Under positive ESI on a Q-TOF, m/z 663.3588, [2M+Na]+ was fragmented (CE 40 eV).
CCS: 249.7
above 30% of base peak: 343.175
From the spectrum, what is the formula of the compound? C16H24N4O3. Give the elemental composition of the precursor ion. C32H48N8NaO6+. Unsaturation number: 7.
